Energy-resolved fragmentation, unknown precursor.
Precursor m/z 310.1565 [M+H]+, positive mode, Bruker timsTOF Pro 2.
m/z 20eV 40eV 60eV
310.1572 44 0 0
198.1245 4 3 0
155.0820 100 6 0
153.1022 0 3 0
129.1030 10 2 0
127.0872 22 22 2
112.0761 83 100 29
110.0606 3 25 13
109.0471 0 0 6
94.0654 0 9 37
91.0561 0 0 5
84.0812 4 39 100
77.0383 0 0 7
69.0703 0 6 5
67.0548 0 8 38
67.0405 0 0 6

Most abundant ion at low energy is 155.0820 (C7H11N2O2+); at high energy it is 84.0812 (C5H10N+).
{"fragments": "155.0820 C7H11N2O2+, 129.1030 C6H13N2O+, 127.0872 C6H11N2O+, 112.0761 C6H10NO+, 110.0606 C6H8NO+, 94.0654 C6H8N+, 84.0812 C5H10N+, 67.0548 C5H7+", "formula": "C15H20FN3O3", "smiles": "NC(=O)C1CCN(C(=O)NCCOc2ccc(F)cc2)CC1"}
